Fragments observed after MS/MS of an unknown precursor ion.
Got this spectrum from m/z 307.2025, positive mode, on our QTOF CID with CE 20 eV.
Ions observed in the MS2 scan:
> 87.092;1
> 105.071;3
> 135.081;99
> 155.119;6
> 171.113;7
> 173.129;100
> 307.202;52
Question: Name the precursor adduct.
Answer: [M+H]+
Question: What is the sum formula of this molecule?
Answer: C17H26N2O3
Question: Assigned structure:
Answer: CC(c1cccc(OC)c1)N1CCN(CCCC(=O)O)CC1
